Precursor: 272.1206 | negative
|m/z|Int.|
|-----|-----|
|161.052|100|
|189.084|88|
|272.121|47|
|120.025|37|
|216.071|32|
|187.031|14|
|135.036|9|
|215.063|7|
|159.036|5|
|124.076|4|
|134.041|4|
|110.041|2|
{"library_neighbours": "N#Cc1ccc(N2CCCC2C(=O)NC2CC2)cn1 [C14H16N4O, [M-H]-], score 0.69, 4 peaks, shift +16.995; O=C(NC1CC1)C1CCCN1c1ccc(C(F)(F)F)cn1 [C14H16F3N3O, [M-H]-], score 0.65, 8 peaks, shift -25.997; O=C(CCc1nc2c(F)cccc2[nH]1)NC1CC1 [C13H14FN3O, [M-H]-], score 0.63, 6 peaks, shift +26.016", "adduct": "[M-H]-", "neutral_mass": "273.1277", "formula": "C15H16FN3O", "smiles": "C1CCN(c2ccc(F)cc2C#N)C1C(=O)NC1CC1", "instrument": "Bruker timsTOF Pro 2", "collision_energy": "stepped 20/40/60 eV", "ccs": "162.9"}
